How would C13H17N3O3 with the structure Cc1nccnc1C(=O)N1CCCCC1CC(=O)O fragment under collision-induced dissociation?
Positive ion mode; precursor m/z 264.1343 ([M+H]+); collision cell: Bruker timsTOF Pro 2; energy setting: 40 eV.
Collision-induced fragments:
BEGIN PEAKS
mz=204.114 int=12 "C11H14N3O+"
mz=121.040 int=17 "C6H5N2O+"
mz=95.061 int=3 "C5H7N2+"
mz=93.045 int=100 "C5H5N2+"
mz=84.081 int=5 "C5H10N+"
mz=81.070 int=6 "C6H9+"
mz=79.055 int=3 "C6H7+"
mz=66.034 int=3 "C4H4N+"
END PEAKS
CCS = 155.8
